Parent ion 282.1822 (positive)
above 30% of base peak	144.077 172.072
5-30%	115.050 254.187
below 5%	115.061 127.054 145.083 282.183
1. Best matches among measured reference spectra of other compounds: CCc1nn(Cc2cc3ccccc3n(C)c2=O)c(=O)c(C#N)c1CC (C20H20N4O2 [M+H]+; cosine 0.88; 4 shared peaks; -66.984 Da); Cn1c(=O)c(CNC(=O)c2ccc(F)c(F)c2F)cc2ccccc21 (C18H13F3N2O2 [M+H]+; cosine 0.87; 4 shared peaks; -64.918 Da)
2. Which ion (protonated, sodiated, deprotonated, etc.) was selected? [M+H]+
3. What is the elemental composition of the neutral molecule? C14H23N3O3
4. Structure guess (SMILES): CC1CCCC(NC(=O)C(=O)N2CCNC(=O)C2)CC1
5. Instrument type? Bruker timsTOF Pro 2
6. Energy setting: 20 eV
7. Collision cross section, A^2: 195.6
